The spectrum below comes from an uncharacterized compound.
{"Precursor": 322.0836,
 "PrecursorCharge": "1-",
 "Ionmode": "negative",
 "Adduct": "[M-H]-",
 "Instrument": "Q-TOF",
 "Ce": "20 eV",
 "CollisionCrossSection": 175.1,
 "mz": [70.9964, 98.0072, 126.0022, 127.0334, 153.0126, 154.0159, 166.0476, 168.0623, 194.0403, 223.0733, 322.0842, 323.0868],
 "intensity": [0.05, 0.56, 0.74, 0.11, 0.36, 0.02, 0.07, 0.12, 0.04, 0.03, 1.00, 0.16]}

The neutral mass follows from [M-H]- as 322.0836 + 1.0073 = 323.0909 Da.
Mass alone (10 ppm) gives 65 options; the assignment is C15H15F2N3OS, error +1.5 ppm, RDBE 9.
Explaining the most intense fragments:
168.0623 C9H8F2N-, loss of C6H6N2OS
153.0126 C6H5N2OS-, loss of C9H9F2N
127.0334 C5H7N2S-, loss of C10H7F2NO
126.0022 C5H4NOS-, loss of C10H10F2N2
98.0072 C4H4NS-, loss of C11H10F2N2O
Fragmentation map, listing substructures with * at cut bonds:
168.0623 *N1CCc2c(F)cc(F)cc2C1
153.0126 *C(=O)NCc1scnc1C
127.0334 *NCc1scnc1C
98.0072 *c1scnc1C
The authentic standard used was 5,7-difluoro-N-[(4-methyl-1,3-thiazol-5-yl)methyl]-1,2,3,4-tetrahydroisoquinoline-2-carboxamide, C15H15F2N3OS, SMILES Cc1ncsc1CNC(=O)N1CCc2c(F)cc(F)cc2C1.
